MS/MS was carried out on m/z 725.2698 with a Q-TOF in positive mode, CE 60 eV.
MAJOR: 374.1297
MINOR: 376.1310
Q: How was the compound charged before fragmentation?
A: [2M+Na]+
Q: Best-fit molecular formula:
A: C17H19F2N3O3
